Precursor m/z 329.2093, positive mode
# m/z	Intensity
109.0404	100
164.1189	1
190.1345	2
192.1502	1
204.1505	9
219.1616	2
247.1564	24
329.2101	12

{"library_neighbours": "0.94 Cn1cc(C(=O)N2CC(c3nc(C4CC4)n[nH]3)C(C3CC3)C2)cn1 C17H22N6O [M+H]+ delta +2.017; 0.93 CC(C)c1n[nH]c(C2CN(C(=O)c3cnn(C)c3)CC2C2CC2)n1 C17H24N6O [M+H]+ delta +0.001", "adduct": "[M+H]+", "neutral_mass": "328.2012", "formula": "C17H24N6O", "precursor_ion": "C17H25N6O+", "fragments": "247.1564 C13H19N4O+, 204.1505 C12H18N3+, 109.0404 C5H5N2O+", "groups": "amide; piperidine; pyrazole", "smiles": "Cn1cc(C(=O)N2CCCC(c3nnc4n3CCCCC4)C2)cn1", "instrument": "Bruker timsTOF Pro 2", "collision_energy": "40 eV", "ccs": "180.5"}
